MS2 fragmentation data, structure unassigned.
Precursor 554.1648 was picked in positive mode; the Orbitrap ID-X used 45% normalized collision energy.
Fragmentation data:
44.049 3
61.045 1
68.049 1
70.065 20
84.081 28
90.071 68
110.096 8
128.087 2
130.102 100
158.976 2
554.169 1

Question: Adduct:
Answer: [M+H]+
Question: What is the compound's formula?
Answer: C31H30Cl2FNO3
Question: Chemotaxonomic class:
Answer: Linear diarylheptanoids
Question: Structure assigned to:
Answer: Amcenestrant
Question: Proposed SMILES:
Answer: O=C(O)c1ccc2c(c1)CCCC(c1ccc(Cl)cc1Cl)=C2c1ccc(OC2CCN(CCCF)C2)cc1
